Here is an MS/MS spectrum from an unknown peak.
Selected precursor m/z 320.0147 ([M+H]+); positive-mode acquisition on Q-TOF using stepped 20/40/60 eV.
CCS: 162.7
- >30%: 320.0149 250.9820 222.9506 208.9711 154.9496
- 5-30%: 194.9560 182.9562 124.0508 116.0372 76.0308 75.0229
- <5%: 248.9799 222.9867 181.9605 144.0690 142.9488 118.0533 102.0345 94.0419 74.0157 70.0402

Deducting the [M+H]+ adduct from the precursor gives 320.0147 - 1.0073 = 319.0074 Da.
The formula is C12H10BrN5O (+1.7 ppm, RDBE 10).
The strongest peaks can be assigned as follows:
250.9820 C10H8BrN2O+, loss of C2H3N3
222.9506 C8H4BrN2O+, loss of C4H7N3
208.9711 C8H6BrN2+, loss of C4H5N3O
194.9560 C7H4BrN2+, loss of C5H7N3O
154.9496 C6H4Br+, loss of C6H7N5O
116.0372 C7H4N2+, loss of C5H7BrN3O
76.0308 C6H4+, loss of C6H7BrN5O
Pieces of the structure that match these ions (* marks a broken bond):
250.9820 *CCc1nc(-c2ccccc2Br)no1
222.9506 *c1nc(-c2ccccc2Br)no1
154.9496 *c1ccccc1Br
76.0308 *c1ccccc1*
Structure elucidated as Brc1ccccc1-c1noc(CCn2cncn2)n1; its formula is C12H10BrN5O.
